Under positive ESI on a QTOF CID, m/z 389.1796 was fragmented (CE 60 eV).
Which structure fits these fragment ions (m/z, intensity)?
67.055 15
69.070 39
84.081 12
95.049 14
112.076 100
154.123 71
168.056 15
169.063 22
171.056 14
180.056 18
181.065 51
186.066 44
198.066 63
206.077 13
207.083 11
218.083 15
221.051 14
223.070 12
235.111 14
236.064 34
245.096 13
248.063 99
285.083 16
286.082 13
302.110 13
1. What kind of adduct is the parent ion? [M+H]+
2. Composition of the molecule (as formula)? C20H22F2N4O2
3. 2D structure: N(CCC)C(=O)C1CCN(c2c(C#N)cnc3ccc(OC(F)F)cc23)CC1
4. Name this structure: 1-[3-cyano-6-(difluoromethoxy)quinolin-4-yl]-N-propylpiperidine-4-carboxamide
